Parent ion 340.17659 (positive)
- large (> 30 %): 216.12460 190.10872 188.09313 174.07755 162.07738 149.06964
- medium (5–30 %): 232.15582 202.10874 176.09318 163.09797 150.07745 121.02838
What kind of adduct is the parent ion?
[M+H]+
Formula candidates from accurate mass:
C18H21N5O2 (-0.6 ppm), C13H24F3N5S (-3.4 ppm), C15H22FN5O3 (-4.0 ppm); 16 CHNOPSFCl formulas within 5 ppm
What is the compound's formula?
C18H21N5O2
Major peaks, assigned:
190.10872 C9H12N5+; 174.07755 C8H8N5+; 162.07738 C7H8N5+
SMILES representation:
CCCN(CC1COc2ccccc2O1)c1ncnc2c1ncn2C
Instrument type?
Orbitrap ID-X
Collision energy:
NCE 60
